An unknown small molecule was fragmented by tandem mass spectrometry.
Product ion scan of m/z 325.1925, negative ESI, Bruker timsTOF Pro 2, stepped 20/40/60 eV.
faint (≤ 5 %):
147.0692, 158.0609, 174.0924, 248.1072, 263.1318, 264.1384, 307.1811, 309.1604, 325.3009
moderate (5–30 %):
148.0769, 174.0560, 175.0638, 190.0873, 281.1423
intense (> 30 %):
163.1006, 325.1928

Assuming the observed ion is [M-H]-, M is 325.1925 + 1.0073 = 326.1998 Da.
How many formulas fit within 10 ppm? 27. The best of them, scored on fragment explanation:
C12H28ClFN6O +0.2 ppm, 84%
C20H26N2O2 +1.1 ppm, 99%
C17H27FN2O3 -2.4 ppm, 78%
C15H27ClN6 +3.7 ppm, 80%
C20H26N2O2 explains the most fragment signal, so it is taken as the formula (+1.1 ppm, 9 rings plus double bonds).
Can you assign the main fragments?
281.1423 C18H19NO2-, loss of C2H6N
190.0873 C11H12NO2-, loss of C9H13N
175.0638 C10H9NO2-, loss of C10H16N
174.0560 C10H8NO2-, loss of C10H17N
163.1006 C10H13NO-, loss of C10H12NO
148.0769 C9H10NO-, loss of C11H15NO
Structural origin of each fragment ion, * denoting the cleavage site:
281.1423 *Cc1ccc(C(=O)Nc2cc(C(C)(C)C)ccc2O)cc1
190.0873 *C(=O)Nc1cc(C(C)(C)C)ccc1O
Solution: N-(5-tert-butyl-2-hydroxyphenyl)-4-[(dimethylamino)methyl]benzamide (C20H26N2O2), SMILES CN(C)Cc1ccc(C(=O)Nc2cc(C(C)(C)C)ccc2O)cc1.
